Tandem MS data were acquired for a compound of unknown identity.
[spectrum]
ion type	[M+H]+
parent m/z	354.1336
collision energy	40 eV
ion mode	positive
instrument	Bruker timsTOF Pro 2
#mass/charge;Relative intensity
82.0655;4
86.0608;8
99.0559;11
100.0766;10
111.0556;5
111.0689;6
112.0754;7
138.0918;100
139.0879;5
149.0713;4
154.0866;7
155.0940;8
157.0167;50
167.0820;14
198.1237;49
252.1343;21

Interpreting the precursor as [M+H]+ gives M = 354.1336 - 1.0073, i.e. 353.1263 Da.
There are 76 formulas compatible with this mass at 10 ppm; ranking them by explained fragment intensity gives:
C10H17F2N7O5 +1.1 ppm, 100%
C13H19N7O3S -1.9 ppm, 100%
C15H20ClN5O3 +2.4 ppm, 100%
C14H20N5O4P +2.9 ppm, 100%
Explained-intensity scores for C15H20ClN5O3 and C10H17F2N7O5 are indistinguishable; the molecular formula is C15H20ClN5O3 (+2.4 ppm, RDBE 8).
Fragments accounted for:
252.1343 C12H18N3O3+, loss of C3H3ClN2
198.1237 C9H16N3O2+, loss of C6H5ClN2O
167.0820 C8H11N2O2+, loss of C7H10ClN3O
157.0167 C6H6ClN2O+, loss of C9H15N3O2
138.0918 C8H12NO+, loss of C7H9ClN4O2
100.0766 C5H10NO+, loss of C10H11ClN4O2
99.0559 C4H7N2O+, loss of C11H14ClN3O2
Bond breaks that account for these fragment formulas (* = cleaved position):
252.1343 *CCC(=O)N(C)C1COCC1Oc1cnn(C)c1
198.1237 *N(C)C1COCC1Oc1cnn(C)c1
167.0820 *C1COCC1Oc1cnn(C)c1
157.0167 *C(=O)CCn1cc(Cl)cn1
Verdict: 3-(4-chloro-1H-pyrazol-1-yl)-N-methyl-N-[(3S,4S)-4-[(1-methyl-1H-pyrazol-4-yl)oxy]oxolan-3-yl]propanamide, formula C15H20ClN5O3, SMILES CN(C(=O)CCn1cc(Cl)cn1)C1COCC1Oc1cnn(C)c1.
